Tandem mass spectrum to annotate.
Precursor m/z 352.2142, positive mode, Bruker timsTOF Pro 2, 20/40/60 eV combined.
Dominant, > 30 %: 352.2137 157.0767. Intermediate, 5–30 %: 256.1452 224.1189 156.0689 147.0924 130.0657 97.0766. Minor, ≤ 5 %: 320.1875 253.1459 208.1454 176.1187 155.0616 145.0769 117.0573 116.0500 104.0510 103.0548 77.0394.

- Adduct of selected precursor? [M+H]+
- Mass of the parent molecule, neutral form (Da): 351.2059
- Elemental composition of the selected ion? C20H26N5O+
- Major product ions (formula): 256.1452 C15H18N3O+; 224.1189 C14H14N3+; 157.0767 C10H9N2+
- The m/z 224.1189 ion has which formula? C14H14N3+
- What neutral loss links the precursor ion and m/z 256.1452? C5H8N2
- Elemental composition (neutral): C20H25N5O
- Rings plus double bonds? 11
- What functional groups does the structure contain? methoxy, tertiary amine, benzene ring, pyrrolidine, imidazole
- SMILES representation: COC1CC(c2nc(C)c(C)[nH]2)N(Cc2nccn2-c2ccccc2)C1
